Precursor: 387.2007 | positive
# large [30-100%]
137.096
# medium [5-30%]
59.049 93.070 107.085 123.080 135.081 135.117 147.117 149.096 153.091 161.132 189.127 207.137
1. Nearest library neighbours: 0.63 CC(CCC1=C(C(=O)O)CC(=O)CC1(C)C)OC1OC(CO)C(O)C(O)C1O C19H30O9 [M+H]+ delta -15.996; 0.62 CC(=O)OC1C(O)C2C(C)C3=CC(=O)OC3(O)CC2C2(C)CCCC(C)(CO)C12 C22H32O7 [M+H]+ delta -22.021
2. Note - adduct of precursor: [M+H]+
3. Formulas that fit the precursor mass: C19H30O8 (-1.7 ppm), C15H35ClN4OS2 (-1.7 ppm), C20H31FO4S (+1.9 ppm); 39 CHNOPSFCl formulas within 5 ppm
4. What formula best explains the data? C19H30O8
5. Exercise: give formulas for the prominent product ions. 137.096 C9H13O+, 123.080 C8H11O+, 107.085 C8H11+
6. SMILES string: CC1=CC(=O)CC(C)(C)C1C=CC(CO)OC1OC(CO)C(O)C(O)C1O
7. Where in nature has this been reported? Opuntia ficus-indica
8. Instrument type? Orbitrap ID-X
9. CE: NCE 30%
